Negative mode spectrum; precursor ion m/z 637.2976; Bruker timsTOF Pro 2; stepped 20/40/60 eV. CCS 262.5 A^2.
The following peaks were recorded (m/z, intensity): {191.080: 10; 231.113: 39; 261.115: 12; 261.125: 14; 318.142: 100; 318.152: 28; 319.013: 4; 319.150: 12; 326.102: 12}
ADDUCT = [2M-H]-
FORMULA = C16H21N3O4
FRAGMENTS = 261.125 C14H17N2O3-; 231.113 C13H15N2O2-
SMILES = CNC(=O)C12CCOCC1CN(C(=O)c1cc(C)nc(O)c1)C2
